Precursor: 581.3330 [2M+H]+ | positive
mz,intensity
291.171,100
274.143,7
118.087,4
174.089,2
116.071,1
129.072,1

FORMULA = C16H22N2O3
FRAGMENTS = 291.171 C16H23N2O3+, 274.143 C16H20NO3+, 118.087 C5H12NO2+
GROUPS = amide, alcohol, secondary amine, benzene ring, morpholine
SMILES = c1cc2c(c(CC(=O)N3CCOC(CO)C3)c1)CCNC2
NAME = 1-[2-(hydroxymethyl)morpholin-4-yl]-2-(1,2,3,4-tetrahydroisoquinolin-5-yl)ethan-1-one
INSTRUMENT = Bruker timsTOF Pro 2
COLLISION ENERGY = 40 eV
CCS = 242.6
